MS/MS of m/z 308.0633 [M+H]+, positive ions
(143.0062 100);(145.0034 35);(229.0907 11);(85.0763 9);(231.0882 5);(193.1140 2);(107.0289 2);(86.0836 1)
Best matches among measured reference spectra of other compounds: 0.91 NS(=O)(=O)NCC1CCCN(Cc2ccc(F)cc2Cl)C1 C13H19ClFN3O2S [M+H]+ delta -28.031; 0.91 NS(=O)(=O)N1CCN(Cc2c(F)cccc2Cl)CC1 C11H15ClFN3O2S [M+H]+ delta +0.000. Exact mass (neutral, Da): 307.0558. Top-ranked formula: C11H15ClFN3O2S. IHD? 5. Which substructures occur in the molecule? tertiary amine, sulfonamide, benzene ring, piperazine, aryl fluoride, aryl chloride. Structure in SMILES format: NS(=O)(=O)N1CCN(Cc2ccc(Cl)c(F)c2)CC1. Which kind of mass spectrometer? Bruker timsTOF Pro 2. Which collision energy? 40 eV. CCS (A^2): 165.4.
